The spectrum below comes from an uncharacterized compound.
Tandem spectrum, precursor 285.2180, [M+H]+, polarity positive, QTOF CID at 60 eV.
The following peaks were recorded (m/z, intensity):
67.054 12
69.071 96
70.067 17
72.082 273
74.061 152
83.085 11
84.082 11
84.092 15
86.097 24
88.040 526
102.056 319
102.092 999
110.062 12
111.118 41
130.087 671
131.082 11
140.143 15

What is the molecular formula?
C15H28N2O3
Identify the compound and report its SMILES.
CCCN(CC(=O)O)CC(=O)NC1CCCC(C)C1C
